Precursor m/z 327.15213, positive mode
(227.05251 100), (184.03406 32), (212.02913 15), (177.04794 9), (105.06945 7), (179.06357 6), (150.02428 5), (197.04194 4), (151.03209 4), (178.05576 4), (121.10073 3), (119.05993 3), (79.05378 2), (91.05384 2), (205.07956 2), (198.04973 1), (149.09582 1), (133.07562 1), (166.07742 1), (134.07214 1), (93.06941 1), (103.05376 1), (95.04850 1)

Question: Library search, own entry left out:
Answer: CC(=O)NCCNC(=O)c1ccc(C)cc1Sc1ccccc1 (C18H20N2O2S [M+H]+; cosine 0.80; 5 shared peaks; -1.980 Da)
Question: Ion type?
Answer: [M+H]+
Question: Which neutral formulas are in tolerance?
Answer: C9H20F2N8OS (-0.1 ppm), C19H22N2OS (-1.3 ppm), C16H20F2N2O3 (+2.0 ppm), C12H19FN8S (+3.4 ppm), C20H23O2P (+3.9 ppm); 19 CHNOPSFCl formulas within 5 ppm
Question: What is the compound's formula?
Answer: C19H22N2OS
Question: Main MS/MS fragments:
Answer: 227.05251 C14H11OS+, 212.02913 C13H8OS+, 184.03406 C12H8S+, 179.06357 C9H11N2S+, 177.04794 C9H9N2S+
Question: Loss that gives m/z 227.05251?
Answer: C5H12N2
Question: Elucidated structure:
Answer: Cc1ccc(Sc2ccccc2C(=O)N2CCN(C)CC2)cc1
Question: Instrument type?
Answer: Orbitrap ID-X
Question: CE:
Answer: NCE 60
